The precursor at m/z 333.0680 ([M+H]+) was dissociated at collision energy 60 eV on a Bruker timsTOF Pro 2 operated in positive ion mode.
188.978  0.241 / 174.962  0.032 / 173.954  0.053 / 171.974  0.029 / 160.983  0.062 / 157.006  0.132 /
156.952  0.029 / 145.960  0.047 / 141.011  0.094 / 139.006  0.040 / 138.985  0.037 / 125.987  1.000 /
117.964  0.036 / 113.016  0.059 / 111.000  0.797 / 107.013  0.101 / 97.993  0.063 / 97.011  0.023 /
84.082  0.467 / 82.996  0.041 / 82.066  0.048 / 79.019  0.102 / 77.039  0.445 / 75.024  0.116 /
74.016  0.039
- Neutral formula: C13H17ClN2O4S
- Formula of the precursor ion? C13H18ClN2O4S+
- Annotated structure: COc1ccc(S(=O)(=O)NC2CCCCNC2=O)cc1Cl
- Compound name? 3-chloro-4-methoxy-N-(2-oxoazepan-3-yl)benzene-1-sulfonamide
